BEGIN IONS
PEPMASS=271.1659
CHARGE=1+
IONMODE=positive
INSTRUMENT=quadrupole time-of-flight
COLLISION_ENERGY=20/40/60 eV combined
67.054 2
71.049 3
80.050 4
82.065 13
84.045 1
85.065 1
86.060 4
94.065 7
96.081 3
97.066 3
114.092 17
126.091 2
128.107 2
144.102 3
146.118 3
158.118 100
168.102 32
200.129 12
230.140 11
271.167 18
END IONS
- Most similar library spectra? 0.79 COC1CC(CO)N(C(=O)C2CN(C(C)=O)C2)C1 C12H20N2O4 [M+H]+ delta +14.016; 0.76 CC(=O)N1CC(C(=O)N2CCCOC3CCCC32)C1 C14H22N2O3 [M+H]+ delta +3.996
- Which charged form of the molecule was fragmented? [M+H]+
- Exact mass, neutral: 270.1580
- Top-ranked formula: C13H22N2O4
- Which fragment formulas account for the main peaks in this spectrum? 200.129 C10H18NO3+, 168.102 C9H14NO2+, 158.118 C8H16NO2+, 114.092 C6H12NO+, 94.065 C6H8N+, 86.060 C4H8NO+, 82.065 C5H8N+, 80.050 C5H6N+
- In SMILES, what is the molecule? COCC1CC(OC)CN1C(=O)C1CN(C(C)=O)C1
